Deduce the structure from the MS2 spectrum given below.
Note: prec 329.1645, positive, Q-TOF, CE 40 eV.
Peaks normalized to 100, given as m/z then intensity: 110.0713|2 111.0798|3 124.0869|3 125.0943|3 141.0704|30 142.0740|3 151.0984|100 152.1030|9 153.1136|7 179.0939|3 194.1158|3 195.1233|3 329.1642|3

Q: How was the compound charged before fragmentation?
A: [M+H]+
Q: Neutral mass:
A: 328.1569
Q: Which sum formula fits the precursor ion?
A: C14H25N4O3S+
Q: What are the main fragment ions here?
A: 195.1233 C9H15N4O+; 179.0939 C8H11N4O+; 153.1136 C7H13N4+; 151.0984 C7H11N4+; 124.0869 C6H10N3+
Q: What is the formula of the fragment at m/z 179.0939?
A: C8H11N4O+
Q: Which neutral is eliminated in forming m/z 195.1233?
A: C5H10O2S
Q: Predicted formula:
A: C14H24N4O3S
Q: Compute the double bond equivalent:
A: 5
Q: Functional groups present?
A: amide
Q: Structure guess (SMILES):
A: O=S(=O)(CCC(C)C)CC(=O)N1CCn2c(CC)nnc2C1
